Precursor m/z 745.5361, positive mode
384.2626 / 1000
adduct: [2M+Na]+
formula: C21H35N3O2
instrument: Bruker timsTOF Pro 2
collision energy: 40 eV
ccs: 282.5
